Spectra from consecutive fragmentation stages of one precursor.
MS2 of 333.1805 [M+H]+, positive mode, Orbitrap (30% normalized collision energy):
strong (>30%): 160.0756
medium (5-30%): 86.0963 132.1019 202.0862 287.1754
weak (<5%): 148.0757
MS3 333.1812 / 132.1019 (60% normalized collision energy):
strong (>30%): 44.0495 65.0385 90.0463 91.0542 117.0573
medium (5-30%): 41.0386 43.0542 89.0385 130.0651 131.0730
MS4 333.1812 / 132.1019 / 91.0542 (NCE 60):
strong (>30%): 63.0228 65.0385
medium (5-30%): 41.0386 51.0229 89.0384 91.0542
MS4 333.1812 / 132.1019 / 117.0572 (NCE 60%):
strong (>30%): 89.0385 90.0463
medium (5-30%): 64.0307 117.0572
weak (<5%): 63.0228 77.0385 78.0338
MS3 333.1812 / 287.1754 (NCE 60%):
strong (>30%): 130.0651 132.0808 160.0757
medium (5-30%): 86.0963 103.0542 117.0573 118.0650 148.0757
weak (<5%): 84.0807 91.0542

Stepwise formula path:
C18H25N2O4+, minus C12H11NO2 gives C6H14NO2+
C18H25N2O4+, minus CH2O2 gives C17H23N2O2+
1. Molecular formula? C18H24N2O4
2. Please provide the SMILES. COc1cccc2ccn(CCC(=O)NC(CC(C)C)C(=O)O)c12
